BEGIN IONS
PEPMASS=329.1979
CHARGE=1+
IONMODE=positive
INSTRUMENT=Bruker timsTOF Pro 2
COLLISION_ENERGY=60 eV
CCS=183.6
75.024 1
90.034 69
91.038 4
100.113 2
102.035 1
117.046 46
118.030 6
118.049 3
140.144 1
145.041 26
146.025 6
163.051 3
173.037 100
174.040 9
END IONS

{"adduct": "[M+H]+", "neutral_mass": "328.1899", "formula": "C18H24N4O2", "fragments": "145.041 C8H5N2O+, 118.030 C7H4NO+, 117.046 C7H5N2+, 90.034 C6H4N+", "groups": "amide, tertiary amine, benzene ring, piperidine", "name": "N-[2-(4-methylpiperidin-1-yl)propyl]-4-(1,2,4-oxadiazol-3-yl)benzamide", "smiles": "CC1CCN(C(C)CNC(=O)c2ccc(-c3ncon3)cc2)CC1"}
